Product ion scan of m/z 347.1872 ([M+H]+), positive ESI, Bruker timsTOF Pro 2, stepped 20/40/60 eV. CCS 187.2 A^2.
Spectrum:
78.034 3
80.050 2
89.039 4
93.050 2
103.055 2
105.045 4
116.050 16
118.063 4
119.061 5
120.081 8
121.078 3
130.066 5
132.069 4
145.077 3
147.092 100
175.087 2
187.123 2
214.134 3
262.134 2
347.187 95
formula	C21H22N4O
smiles	C=CCN(Cc1cccc(C#N)c1)C(=O)c1cc(N2CCCC2)ccn1
